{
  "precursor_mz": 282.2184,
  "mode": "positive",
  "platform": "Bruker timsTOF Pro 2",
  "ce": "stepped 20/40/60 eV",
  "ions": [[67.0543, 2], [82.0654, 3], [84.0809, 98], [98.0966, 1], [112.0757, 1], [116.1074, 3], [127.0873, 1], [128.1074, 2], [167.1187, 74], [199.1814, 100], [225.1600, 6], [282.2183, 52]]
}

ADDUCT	[M+H]+
NEUTRAL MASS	281.2103
PRECURSOR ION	C15H28N3O2+
FRAGMENTS	199.1814 C11H23N2O+, 167.1187 C9H15N2O+, 84.0809 C5H10N+
FORMULA	C15H27N3O2
RDBE	4
GROUPS	tertiary amine; urea; morpholine; pyrrolidine
SMILES	CC1CN(CC2CCCN2C(=O)NC2CC2)CC(C)O1
